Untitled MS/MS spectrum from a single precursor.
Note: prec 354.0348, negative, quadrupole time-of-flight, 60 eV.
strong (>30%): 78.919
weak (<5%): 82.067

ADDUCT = [M-H]-
NEUTRAL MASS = 355.0419
FRAGMENTS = 78.919 Br-
FORMULA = C15H18BrNO4
SMILES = COCC1(C(=O)O)CCCN1C(=O)c1ccc(C)c(Br)c1
